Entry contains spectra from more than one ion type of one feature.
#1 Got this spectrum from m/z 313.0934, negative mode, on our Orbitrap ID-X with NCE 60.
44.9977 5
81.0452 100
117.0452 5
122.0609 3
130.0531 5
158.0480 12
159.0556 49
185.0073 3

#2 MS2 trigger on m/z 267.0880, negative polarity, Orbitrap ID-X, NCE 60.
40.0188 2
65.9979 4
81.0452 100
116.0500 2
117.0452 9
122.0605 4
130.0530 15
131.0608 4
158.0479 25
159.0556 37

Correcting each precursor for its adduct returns 268.0952 from 313.0934 as [M+HCOO]-, 268.0953 from 267.0880 as [M-H]-.
State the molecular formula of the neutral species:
C14H12N4O2
Note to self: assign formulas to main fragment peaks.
from the [M-H]- precursor, 159.0556 C9H7N2O-, 158.0479 C9H6N2O-, 130.0530 C8H6N2-, 122.0605 C7H8NO-, 81.0452 C4H5N2-
Elucidated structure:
Cc1[nH]ncc1C(=O)Nc1cccc(-c2cnco2)c1
